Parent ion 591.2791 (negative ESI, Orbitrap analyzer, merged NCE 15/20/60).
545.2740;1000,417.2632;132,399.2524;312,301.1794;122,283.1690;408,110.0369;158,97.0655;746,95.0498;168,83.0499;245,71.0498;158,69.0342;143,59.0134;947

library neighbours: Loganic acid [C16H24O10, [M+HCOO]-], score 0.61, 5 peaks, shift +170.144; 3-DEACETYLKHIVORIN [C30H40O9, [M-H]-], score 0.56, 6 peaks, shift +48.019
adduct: [M+HCOO]-
formula: C30H42O9
precursor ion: C31H43O11-
fragments: 545.2740 C30H41O9-, 399.2524 C25H35O4-, 283.1690 C19H23O2-, 97.0655 C6H9O-, 95.0498 C6H7O-, 83.0499 C5H7O-, 71.0498 C4H7O-, 59.0134 C2H3O2-
neutral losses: CH2O2 (formic acid from the adduct) to 545.2740
smiles: CC(=O)OC1CC(OC(C)=O)C2(C)C(CC(O)C3(C)C2CCC2(C)C(C4=CC(=O)OC4O)CC4OC423)C1(C)C
